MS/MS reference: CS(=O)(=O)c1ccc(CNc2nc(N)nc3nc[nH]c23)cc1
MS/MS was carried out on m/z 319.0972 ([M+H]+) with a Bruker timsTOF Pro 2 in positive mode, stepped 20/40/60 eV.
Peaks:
intense, over 30%: 107.050,319.098 [C13H15N6O2S+]. moderate, 5 to 30%: 77.039 [C6H5+],108.049,150.065,240.112 [C12H12N6+]. faint, up to 5%: 79.055 [C6H7+],169.032 [C8H9O2S+].
Collision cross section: 179.2
